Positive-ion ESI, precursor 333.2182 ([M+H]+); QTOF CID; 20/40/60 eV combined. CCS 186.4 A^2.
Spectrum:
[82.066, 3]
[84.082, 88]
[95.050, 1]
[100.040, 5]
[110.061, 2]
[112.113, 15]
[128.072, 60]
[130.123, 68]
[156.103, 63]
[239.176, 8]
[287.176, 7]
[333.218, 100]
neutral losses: C2H6O (ethanol) to 287.176
formula: C19H28N2O3
smiles: C1(OCC)CCN(C(=O)NC2CCCC2Oc2ccccc2)CC1
